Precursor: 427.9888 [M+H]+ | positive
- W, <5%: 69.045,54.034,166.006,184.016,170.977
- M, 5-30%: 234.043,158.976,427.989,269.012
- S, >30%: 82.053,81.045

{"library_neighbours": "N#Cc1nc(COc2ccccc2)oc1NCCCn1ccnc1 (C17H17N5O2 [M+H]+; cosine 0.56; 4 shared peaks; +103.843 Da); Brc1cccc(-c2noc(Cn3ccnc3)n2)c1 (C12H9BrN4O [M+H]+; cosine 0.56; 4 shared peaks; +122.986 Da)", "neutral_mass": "426.9813", "formula": "C18H13Cl4N3O", "fragments": "234.043 C11H9ClN3O+; 82.053 C4H6N2+; 81.045 C4H5N2+", "class": "Benzenoids > Benzene and substituted derivatives > Halobenzenes", "smiles": "c1cncn1CC(=NOCc1ccc(Cl)cc1Cl)c1ccc(Cl)cc1Cl", "name": "oxiconazole", "instrument": "Orbitrap ID-X", "collision_energy": "NCE 20/30/60 merged"}
